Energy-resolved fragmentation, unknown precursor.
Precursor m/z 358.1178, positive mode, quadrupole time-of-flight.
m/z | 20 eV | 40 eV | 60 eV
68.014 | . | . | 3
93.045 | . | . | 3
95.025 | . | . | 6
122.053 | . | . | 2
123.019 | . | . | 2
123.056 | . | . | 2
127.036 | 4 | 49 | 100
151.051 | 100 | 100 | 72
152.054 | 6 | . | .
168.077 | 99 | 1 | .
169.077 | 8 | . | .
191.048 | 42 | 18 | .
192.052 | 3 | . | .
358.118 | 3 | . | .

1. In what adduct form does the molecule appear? [M+H]+
2. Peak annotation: 191.048 C9H7F4+, 168.077 C7H10N3O2+, 151.051 C7H7N2O2+
3. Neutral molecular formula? C16H15F4N3O2
4. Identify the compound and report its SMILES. C(CC(F)(F)F)(NC(=O)c1cc2n(n1)CCCO2)c1ccc(F)cc1
